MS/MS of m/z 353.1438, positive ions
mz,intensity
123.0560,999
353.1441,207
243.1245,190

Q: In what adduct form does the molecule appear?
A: [M+H]+
Q: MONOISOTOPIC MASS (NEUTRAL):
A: 352.1358
Q: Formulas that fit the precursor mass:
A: C19H20N4OS (+2.1 ppm), C15H25FO6S (+2.7 ppm), C21H21ClN2O (+6.5 ppm), C16H30ClO2PS (-7.8 ppm), C15H22F2O7 (+9.0 ppm); 77 CHNOPSFCl formulas within 10 ppm
Q: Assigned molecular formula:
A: C19H20N4OS
Q: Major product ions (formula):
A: 243.1245 C13H15N4O+; 123.0560 C6H7N2O+
Q: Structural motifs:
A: amide; aniline nitrogen; benzene ring; thiophene; pyrazole
Q: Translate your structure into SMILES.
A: C(=O)(Nc1ccccc1N1CCc2sccc2C1)c1cnn(C)c1C
Q: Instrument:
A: Bruker timsTOF Pro 2
Q: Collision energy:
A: 20/40/60 eV combined
Q: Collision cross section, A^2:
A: 183.0
